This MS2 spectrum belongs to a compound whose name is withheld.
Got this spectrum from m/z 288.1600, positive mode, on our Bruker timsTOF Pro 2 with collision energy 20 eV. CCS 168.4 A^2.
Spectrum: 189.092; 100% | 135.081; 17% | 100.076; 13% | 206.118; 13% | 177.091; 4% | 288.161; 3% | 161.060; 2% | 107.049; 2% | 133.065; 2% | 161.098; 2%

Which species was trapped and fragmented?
[M+H-NH3]+
Enter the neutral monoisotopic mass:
304.1787
Molecular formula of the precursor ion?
C17H22NO3+
What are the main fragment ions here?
206.118 C12H16NO2+; 189.092 C12H13O2+; 177.091 C11H13O2+; 135.081 C9H11O+; 100.076 C5H10NO+
Propose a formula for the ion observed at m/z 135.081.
C9H11O+
Mass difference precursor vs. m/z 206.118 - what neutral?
C5H6O
Telltale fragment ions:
107.049 = hydroxybenzyl
Which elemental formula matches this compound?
C17H24N2O3
How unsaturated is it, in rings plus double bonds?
7
Which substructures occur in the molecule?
amide, benzene ring
Propose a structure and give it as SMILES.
c1(OCC)ccc(CC(CNC(=O)C2CCC2)C(N)=O)cc1
Exam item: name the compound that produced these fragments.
3-(cyclobutylformamido)-2-[(4-ethoxyphenyl)methyl]propanamide
